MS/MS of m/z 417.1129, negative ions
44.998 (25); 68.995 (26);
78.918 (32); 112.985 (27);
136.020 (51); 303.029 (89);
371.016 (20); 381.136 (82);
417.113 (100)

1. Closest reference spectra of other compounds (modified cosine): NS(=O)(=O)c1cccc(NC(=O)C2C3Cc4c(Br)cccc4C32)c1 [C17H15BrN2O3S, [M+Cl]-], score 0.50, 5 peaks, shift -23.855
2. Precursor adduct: [M+Cl]-
3. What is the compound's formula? C20H19FN4O3
4. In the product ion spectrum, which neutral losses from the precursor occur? ClH (hydrogen chloride) to 381.136
5. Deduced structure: O=C(NCC(=O)N1CCC(c2noc3cc(F)ccc23)CC1)c1cccnc1
6. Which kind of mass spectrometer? Orbitrap ID-X
7. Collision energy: NCE 15/20/60 merged
